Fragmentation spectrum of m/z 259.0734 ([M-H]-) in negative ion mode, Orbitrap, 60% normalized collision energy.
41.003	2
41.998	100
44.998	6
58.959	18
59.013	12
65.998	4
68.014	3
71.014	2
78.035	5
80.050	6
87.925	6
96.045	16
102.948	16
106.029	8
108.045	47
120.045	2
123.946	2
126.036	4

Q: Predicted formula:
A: C10H13FN2O5
Q: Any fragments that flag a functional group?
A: 41.998 = cyanate
Q: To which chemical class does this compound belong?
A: Nucleosides, nucleotides, and analogues > Pyrimidine nucleosides > Pyrimidine 2-deoxyribonucleosides
Q: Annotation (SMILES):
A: CC1(F)C(O)C(CO)OC1n1ccc(=O)[nH]c1=O
